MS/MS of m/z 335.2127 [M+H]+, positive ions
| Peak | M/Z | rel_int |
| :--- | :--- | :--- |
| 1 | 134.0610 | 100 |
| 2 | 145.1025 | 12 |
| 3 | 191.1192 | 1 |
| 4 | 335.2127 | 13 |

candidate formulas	C22H26N2O (+2.7 ppm), C14H27F5N2O (+3.2 ppm), C14H30N4O3S (+4.7 ppm), C15H23FN8 (+7.3 ppm); 19 CHNOPSFCl formulas within 10 ppm
formula	C22H26N2O
fragments	145.1025 C11H13+; 134.0610 C8H8NO+
groups	amide, primary amine, benzene ring
smiles	Cc1ccccc1C1CC(N(C(=O)c2ccc(CN)cc2)C2CC2)C1
instrument	Bruker timsTOF Pro 2
collision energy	20 eV
ccs	189.7
